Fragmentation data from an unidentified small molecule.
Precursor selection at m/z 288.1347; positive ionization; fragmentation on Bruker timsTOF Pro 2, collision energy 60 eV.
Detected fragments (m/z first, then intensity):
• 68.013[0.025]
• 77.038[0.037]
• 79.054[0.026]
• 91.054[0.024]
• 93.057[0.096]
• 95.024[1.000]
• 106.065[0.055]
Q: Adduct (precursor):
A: [M+H]+
Q: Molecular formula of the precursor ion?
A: C15H18N3O3+
Q: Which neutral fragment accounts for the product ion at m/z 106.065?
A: C8H10N2O3
Q: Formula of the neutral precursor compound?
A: C15H17N3O3
Q: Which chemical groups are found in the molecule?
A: carboxylic acid; amide; benzene ring; pyrazole
Q: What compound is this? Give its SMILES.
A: Cc1ccc(NC(=O)c2cnn(C(C)C)c2)cc1C(=O)O
